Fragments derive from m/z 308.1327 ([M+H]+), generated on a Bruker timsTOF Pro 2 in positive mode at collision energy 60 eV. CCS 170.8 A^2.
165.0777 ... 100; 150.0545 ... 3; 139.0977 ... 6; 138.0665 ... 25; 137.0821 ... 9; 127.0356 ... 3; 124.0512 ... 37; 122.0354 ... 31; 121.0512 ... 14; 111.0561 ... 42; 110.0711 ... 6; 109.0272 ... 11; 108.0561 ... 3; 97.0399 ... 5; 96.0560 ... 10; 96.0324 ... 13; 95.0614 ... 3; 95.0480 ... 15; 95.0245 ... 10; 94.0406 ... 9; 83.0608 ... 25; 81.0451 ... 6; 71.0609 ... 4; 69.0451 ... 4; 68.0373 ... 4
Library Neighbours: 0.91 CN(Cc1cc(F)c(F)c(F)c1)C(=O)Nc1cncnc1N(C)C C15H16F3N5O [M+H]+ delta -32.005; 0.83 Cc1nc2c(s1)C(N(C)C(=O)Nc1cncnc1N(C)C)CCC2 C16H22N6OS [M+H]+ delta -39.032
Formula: C14H15F2N5O
Fragments: 165.0777 C7H9N4O+; 124.0512 C5H6N3O+; 122.0354 C5H4N3O+; 121.0512 C5H5N4+; 96.0560 C4H6N3+
Rdbe: 9
Smiles: CN(C)c1ncncc1NC(=O)NCc1cc(F)ccc1F
Name: 1-[(2,5-difluorophenyl)methyl]-3-[4-(dimethylamino)pyrimidin-5-yl]urea
